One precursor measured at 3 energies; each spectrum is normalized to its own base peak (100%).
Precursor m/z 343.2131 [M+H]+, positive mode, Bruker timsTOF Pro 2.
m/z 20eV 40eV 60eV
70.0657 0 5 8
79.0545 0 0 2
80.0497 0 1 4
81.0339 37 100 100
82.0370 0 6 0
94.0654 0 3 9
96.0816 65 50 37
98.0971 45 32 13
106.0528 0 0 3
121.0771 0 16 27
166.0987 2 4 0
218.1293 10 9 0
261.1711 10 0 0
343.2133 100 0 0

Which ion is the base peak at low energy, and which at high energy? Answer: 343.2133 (C19H27N4O2+) and 81.0339 (C5H5O+), respectively.
formula: C19H26N4O2
smiles: CN1CCC(N(Cc2ccco2)C(=O)c2cc(N(C)C)ccn2)CC1
